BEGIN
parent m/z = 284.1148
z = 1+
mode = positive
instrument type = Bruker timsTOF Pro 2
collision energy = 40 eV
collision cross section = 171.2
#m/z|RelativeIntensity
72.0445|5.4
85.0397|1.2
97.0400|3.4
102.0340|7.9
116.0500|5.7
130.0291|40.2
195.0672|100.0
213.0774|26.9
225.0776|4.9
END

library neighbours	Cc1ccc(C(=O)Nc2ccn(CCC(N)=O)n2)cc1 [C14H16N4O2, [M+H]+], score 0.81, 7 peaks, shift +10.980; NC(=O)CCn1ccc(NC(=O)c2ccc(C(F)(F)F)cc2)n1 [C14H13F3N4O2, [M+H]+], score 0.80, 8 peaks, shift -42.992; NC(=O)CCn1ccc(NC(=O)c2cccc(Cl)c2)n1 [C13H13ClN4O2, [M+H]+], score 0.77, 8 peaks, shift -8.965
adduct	[M+H]+
candidate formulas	C14H13N5O2 (+2.1 ppm), C10H18FNO7 (+2.8 ppm), C9H14ClN9 (+5.1 ppm); 21 CHNOPSFCl formulas within 10 ppm
formula	C14H13N5O2
smiles	N#Cc1ccc(C(=O)Nc2ccn(CCC(N)=O)n2)cc1
